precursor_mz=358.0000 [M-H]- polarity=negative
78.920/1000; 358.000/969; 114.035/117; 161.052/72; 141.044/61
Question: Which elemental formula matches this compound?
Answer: C16H11BrFN3O
Question: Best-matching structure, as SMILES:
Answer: O=C(Nc1ccccc1Br)c1ccc(-n2cccn2)c(F)c1
Question: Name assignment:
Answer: N-(2-bromophenyl)-3-fluoro-4-(1H-pyrazol-1-yl)benzamide
Question: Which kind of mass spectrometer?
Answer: Bruker timsTOF Pro 2
Question: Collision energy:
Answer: 20/40/60 eV combined
Question: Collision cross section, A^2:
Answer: 172.6
